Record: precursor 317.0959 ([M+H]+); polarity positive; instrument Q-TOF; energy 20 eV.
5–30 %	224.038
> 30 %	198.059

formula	C16H16N2O3S
groups	sulfone, urea, benzene ring
smiles	O=C(Nc1ccccc1)N1CCS(=O)(=O)c2ccccc2C1
name	1,1-dioxo-N-phenyl-2,3,4,5-tetrahydro-1lambda6,4-benzothiazepine-4-carboxamide
